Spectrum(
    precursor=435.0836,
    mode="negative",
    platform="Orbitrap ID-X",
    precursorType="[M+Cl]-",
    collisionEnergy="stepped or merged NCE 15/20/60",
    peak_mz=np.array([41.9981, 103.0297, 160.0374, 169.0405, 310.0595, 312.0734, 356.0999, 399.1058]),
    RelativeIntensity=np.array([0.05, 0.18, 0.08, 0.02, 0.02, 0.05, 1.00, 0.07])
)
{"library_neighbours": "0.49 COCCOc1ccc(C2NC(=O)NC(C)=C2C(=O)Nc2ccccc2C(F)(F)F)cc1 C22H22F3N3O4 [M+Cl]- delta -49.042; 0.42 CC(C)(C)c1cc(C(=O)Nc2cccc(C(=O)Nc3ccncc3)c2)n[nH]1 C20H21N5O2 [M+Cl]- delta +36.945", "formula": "C20H15F3N4O2", "precursor_ion": "C20H15ClF3N4O2-", "fragments": "399.1058 C20H14F3N4O2-, 356.0999 C19H13F3N3O-, 160.0374 C7H5F3N-, 103.0297 C6H3N2-, 41.9981 CNO-", "neutral_losses": "ClH (hydrogen chloride) to 399.1058", "diagnostic_ions": "41.9981 = cyanate", "class": "Benzene and substituted derivatives / Trifluoromethylbenzenes", "smiles": "CC(=O)C1=C(C)N(c2cccc(C(F)(F)F)c2)C(=O)NC1c1ccc(C#N)nc1"}
